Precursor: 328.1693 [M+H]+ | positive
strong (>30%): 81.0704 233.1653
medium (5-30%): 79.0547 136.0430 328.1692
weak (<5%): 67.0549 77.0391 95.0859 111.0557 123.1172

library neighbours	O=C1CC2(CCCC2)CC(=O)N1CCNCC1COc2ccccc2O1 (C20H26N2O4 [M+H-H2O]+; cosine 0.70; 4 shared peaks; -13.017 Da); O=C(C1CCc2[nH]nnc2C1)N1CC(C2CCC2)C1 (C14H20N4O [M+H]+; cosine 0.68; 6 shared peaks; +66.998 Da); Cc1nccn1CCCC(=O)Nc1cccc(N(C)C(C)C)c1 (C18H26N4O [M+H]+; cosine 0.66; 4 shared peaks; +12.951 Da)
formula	C15H25N3O3S
groups	sulfonamide
smiles	CC(C)(NS(C)(=O)=O)c1noc(C(C2CCC2)C2CCC2)n1
instrument	Bruker timsTOF Pro 2
collision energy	20/40/60 eV combined
ccs	174.4
